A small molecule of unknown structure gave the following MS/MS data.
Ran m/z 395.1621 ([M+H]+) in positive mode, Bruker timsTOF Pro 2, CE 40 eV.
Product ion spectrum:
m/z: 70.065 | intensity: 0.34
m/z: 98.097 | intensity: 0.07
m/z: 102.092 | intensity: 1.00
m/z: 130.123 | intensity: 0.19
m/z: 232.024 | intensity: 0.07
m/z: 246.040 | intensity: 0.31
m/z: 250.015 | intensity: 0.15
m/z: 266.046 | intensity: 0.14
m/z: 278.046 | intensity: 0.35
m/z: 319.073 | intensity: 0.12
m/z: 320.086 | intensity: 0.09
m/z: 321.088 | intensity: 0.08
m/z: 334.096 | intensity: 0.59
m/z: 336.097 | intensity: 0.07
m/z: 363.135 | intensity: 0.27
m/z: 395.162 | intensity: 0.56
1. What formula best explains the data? C17H25F3N2O3S
2. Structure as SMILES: CCC1CN(c2ccc(S(C)(=O)=O)cc2C(F)(F)F)CCN1CCOC
3. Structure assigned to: 2-ethyl-4-[4-methanesulfonyl-2-(trifluoromethyl)phenyl]-1-(2-methoxyethyl)piperazine
